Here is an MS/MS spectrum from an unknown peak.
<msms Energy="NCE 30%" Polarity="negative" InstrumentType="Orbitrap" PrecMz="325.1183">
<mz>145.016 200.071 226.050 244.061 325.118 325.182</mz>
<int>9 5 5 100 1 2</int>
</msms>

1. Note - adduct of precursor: [M-H]-
2. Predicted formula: C18H18N2O4
3. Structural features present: amide, imide, benzene ring, furan
4. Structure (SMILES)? c1coc(CN2C(=O)c3ccc(C(=O)NCC(C)C)cc3C2=O)c1
5. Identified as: 2-(2-furylmethyl)-N-isobutyl-1,3-dioxo-5-isoindolinecarboxamide
